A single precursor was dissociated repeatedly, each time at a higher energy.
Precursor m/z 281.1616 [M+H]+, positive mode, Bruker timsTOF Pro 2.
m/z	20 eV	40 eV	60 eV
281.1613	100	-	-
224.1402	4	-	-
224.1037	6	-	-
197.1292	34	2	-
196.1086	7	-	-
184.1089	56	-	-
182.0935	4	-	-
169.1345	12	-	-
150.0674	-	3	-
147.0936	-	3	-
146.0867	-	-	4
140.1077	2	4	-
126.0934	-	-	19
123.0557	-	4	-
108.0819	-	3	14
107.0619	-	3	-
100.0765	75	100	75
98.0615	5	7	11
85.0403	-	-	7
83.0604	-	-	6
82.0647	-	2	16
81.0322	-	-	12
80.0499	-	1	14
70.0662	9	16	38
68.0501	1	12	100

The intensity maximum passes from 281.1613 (C13H21N4O3+) at low energy to 68.0501 (C4H6N+) at high energy.
{"fragments": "197.1292 C10H17N2O2+; 184.1089 C8H14N3O2+; 169.1345 C9H17N2O+; 126.0934 C7H12NO+; 100.0765 C5H10NO+; 98.0615 C5H8NO+; 82.0647 C5H8N+; 80.0499 C5H6N+", "formula": "C13H20N4O3", "smiles": "COC1CC(c2nc(C)no2)N(C(=O)CNC2CC2)C1"}
